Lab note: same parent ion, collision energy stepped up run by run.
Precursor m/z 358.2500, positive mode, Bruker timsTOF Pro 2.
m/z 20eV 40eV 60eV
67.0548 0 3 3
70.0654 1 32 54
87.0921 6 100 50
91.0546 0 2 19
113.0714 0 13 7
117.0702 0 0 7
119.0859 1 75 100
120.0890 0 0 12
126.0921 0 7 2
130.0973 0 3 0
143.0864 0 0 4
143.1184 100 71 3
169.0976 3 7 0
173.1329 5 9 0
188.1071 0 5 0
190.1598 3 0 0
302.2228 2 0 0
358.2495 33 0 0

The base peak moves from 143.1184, C7H15N2O+, at the lowest energy to 119.0859, C9H11+, at the highest.
1. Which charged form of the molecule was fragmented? [M+H]+
2. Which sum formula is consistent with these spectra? C21H31N3O2
3. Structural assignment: CCC(=O)N1CCC(NC(=O)NCC2(c3ccc(C)c(C)c3)CCC2)C1
